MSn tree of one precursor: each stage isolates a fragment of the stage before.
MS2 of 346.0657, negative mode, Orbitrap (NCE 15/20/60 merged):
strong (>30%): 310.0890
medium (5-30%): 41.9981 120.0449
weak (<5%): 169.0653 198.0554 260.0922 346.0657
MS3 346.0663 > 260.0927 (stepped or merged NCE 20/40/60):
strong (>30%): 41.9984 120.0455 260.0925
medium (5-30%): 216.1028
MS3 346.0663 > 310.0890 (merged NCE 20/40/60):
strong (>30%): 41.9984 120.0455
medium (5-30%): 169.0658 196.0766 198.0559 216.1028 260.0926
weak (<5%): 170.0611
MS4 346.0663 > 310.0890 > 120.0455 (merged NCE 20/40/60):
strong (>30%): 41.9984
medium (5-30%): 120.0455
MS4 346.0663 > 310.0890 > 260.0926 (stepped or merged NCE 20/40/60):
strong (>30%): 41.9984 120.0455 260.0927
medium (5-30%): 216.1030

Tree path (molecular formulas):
C15H15ClF2NO4- -(CHClF2)-> C14H14NO4-
C15H15ClF2NO4- -(ClH)-> C15H14F2NO4- -(C8H8F2O3)-> C7H6NO-
C15H15ClF2NO4- -(ClH)-> C15H14F2NO4- -(CF2)-> C14H14NO4-
Adduct: [M+Cl]-
Formula: C15H15F2NO4
Smiles: O=C(O)c1cccc(C(=O)NCC23OCCCC2C3(F)F)c1
